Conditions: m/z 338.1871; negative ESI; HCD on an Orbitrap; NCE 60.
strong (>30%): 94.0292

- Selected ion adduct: [M-H]-
- MolecularFormula: C20H25N3O2
- Which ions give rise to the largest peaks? 94.0292 C5H4NO-
- Structure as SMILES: c1cc(OCC2CCCN(C(=O)Nc3cc(C)cc(C)c3)C2)ccn1
